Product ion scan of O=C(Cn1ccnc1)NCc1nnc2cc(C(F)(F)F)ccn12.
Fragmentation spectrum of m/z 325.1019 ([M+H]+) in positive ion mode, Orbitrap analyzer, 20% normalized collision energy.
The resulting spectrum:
30-100% | 200.0428 [C8H5F3N3+],325.1021 [C13H12F3N6O+]
5-30% | 81.0444 [C4H5N2+],217.0695 [C8H8F3N4+],229.0696 [C9H8F3N4+],257.0644 [C10H8F3N4O+]
0-5% | 109.0393 [C5H5N2O+],138.0659 [C6H8N3O+]
